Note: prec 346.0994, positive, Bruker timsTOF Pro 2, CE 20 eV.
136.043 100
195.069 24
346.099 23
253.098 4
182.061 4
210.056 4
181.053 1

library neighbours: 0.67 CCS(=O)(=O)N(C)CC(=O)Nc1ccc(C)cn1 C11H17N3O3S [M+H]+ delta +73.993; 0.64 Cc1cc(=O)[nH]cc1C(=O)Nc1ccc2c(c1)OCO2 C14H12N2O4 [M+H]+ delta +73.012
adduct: [M+H]+
candidate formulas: C14H18Cl2FN5 (-0.6 ppm), C14H17ClF5NO (+0.7 ppm), C9H17F2N5O5S (+0.8 ppm), C14H20ClN3O3S (+2.1 ppm); 89 CHNOPSFCl formulas within 10 ppm
formula: C14H20ClN3O3S
fragments: 195.069 C10H12ClN2+; 136.043 C4H10NO2S+
smiles: CCS(=O)(=O)N(C)CC(=O)N1CCN(C)c2ccc(Cl)cc21
